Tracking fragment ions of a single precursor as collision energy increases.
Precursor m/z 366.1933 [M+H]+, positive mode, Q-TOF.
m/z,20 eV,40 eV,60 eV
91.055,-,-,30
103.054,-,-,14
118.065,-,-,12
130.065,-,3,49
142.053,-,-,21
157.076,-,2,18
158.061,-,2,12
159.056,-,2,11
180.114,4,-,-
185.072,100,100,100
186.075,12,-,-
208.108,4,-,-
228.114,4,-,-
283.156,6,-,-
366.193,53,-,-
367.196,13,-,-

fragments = 185.072 C11H9N2O+, 157.076 C10H9N2+, 142.053 C9H6N2+, 91.055 C7H7+
formula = C20H23N5O2
smiles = Cc1cc(CN2CCN(C(=O)c3cnn(-c4ccccc4C)c3)CC2)no1
